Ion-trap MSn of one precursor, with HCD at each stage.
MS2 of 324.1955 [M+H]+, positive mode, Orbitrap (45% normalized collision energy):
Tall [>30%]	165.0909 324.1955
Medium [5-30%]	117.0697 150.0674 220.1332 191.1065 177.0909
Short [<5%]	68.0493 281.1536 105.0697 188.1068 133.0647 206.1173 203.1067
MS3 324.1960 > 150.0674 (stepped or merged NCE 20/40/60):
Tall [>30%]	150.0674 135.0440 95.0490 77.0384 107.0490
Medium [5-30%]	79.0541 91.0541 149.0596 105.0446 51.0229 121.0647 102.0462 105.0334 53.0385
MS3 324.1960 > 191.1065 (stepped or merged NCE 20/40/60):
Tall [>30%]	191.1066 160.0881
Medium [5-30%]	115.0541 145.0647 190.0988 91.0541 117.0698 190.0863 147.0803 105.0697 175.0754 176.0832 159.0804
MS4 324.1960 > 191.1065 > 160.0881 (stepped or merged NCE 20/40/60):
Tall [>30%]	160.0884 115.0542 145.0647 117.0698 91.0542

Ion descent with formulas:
C21H26NO2+ -(C12H16N)-> C9H10O2+
C21H26NO2+ -(C9H11N)-> C12H15O2+ -(CH3O)-> C11H12O+
Formula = C21H25NO2
Smiles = COc1cc2c(cc1OC)C1CC(c3ccccc3)CCN1CC2
